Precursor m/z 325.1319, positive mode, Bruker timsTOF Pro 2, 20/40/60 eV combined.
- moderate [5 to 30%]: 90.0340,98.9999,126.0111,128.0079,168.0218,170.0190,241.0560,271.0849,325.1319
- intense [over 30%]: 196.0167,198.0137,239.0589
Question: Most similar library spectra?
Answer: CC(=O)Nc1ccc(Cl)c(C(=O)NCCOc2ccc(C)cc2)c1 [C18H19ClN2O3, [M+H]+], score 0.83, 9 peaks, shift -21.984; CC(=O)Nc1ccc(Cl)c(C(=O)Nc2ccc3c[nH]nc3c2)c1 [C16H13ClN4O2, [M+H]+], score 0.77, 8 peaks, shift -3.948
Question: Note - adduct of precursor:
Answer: [M+H]+
Question: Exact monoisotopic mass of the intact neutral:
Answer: 324.1241
Question: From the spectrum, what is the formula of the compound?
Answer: C16H21ClN2O3
Question: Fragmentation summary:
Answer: 239.0589 C11H12ClN2O2+, 196.0167 C9H7ClNO2+, 168.0218 C8H7ClNO+
Question: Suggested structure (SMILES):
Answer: C(COC)N(CC1CC1)C(=O)c1cc(NC(C)=O)ccc1Cl
